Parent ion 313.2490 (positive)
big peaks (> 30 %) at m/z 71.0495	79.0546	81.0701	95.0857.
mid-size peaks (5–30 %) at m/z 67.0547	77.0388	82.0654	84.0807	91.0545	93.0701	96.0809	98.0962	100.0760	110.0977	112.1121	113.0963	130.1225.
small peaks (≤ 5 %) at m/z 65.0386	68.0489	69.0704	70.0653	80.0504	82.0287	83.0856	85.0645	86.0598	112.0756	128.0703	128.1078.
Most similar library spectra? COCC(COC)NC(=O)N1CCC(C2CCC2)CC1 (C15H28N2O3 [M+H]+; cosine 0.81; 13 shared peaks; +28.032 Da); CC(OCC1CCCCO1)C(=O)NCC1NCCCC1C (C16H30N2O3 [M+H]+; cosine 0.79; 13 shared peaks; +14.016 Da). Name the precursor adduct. [M+H]+. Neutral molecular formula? C17H32N2O3. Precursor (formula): C17H33N2O3+. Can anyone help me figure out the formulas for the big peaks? 113.0963 C7H13O+, 112.1121 C7H14N+, 96.0809 C6H10N+, 95.0857 C7H11+, 81.0701 C6H9+, 79.0546 C6H7+, 71.0495 C4H7O+, 67.0547 C5H7+. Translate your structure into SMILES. CCC1(CO)CCCN1C(=O)NC1CCC(OC(C)C)CC1. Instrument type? Bruker timsTOF Pro 2. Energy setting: 60 eV. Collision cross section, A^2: 179.7.
